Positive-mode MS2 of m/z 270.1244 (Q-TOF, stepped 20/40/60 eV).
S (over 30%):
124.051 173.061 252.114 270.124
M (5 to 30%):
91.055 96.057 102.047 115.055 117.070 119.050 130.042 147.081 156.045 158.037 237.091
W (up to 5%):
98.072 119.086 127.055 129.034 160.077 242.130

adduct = [M+H]+
precursor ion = C15H16N3O2+
diagnostic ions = 91.055 = benzyl/tropylium
formula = C15H15N3O2
rdbe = 10
smiles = c1oc2ccc(CC)cc2c1C(=O)Nc1ccn(C)n1
